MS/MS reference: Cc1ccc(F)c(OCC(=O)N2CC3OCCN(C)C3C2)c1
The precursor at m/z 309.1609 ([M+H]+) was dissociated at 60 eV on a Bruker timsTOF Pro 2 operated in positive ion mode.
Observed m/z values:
(80.0506 15); (82.0659 31); (83.0295 14); (91.0542 20); (100.0753 7); (109.0446 50); (112.0761 100); (126.0934 8)
Ion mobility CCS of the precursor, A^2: 167.9
